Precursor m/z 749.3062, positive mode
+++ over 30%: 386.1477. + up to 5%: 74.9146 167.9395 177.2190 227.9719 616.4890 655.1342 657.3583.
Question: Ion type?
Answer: [2M+Na]+
Question: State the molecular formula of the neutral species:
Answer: C21H21N3O3
Question: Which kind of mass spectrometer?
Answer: Bruker timsTOF Pro 2
Question: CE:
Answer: stepped 20/40/60 eV
Question: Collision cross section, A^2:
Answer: 279.7
